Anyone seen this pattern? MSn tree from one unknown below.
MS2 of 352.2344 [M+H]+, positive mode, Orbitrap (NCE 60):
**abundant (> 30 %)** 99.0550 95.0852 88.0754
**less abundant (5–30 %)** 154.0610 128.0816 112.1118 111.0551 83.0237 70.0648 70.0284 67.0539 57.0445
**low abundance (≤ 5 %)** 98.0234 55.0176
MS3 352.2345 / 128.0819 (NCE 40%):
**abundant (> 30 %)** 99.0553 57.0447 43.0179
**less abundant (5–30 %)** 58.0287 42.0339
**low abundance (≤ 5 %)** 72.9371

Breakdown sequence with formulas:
C17H30N5O3+, minus C12H20N2O2 gives C5H10N3O+
Q: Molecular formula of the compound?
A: C17H29N5O3
Q: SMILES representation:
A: C1CCCC(CNC(=O)NCCc2nc(C)no2)(N2CCOCC2)C1
